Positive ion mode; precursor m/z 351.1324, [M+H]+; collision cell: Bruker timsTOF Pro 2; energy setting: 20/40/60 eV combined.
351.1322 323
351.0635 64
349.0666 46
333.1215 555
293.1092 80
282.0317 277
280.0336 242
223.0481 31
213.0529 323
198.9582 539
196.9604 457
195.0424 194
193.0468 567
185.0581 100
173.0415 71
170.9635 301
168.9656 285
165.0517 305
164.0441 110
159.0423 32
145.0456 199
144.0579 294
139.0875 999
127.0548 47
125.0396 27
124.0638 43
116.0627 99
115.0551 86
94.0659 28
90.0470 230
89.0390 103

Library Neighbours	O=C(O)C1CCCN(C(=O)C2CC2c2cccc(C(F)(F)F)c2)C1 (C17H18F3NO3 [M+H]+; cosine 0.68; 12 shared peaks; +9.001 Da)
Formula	C18H17F3N2O2
Neutral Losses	H2O (water) to 333.1215
Smiles	Cc1ccn(C)c(=O)c1NC(=O)C1CC1c1ccccc1C(F)(F)F
Name	N-(1,4-dimethyl-2-oxo-1,2-dihydropyridin-3-yl)-2-[2-(trifluoromethyl)phenyl]cyclopropane-1-carboxamide
